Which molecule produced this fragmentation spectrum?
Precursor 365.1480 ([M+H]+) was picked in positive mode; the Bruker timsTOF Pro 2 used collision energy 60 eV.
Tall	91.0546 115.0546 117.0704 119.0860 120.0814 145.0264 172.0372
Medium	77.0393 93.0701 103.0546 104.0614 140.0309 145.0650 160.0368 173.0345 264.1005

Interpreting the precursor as [M+H]+ gives M = 365.1480 - 1.0073, i.e. 364.1407 Da.
Formula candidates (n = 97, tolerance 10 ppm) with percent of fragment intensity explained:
C14H17FN8O3 -0.1 ppm, 100%
C19H19F3N2O2 +2.4 ppm, 100%
C17H16N8O2 +3.0 ppm, 100%
Explained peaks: C19H19F3N2O2 ties C17H16N8O2. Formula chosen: C19H19F3N2O2 (+2.4 ppm, RDBE 10).
Subformula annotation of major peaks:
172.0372 C8H5F3N+, loss of C11H15NO2
145.0264 C7H4F3+, loss of C12H16N2O2
119.0860 C9H11+, loss of C10H9F3N2O2
117.0704 C9H9+, loss of C10H11F3N2O2
91.0546 C7H7+, loss of C12H13F3N2O2; benzyl/tropylium
Our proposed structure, CC(=O)NC(CC(=O)Nc1ccc(C(F)(F)F)cc1)c1ccc(C)cc1, matches the formula C19H19F3N2O2.
